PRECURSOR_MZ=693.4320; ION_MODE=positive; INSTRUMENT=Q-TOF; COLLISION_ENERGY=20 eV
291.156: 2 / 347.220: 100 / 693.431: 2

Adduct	[2M+H]+
Formula	C17H26N6O2
Groups	amide; piperidine; pyrazole
Smiles	CCc1c(C(=O)N2CCC(c3nc(=O)[nH][nH]3)CC2)cnn1C(C)(C)C
Name	5-[1-(1-tert-butyl-5-ethyl-1H-pyrazole-4-carbonyl)piperidin-4-yl]-2,3-dihydro-1H-1,2,4-triazol-3-one
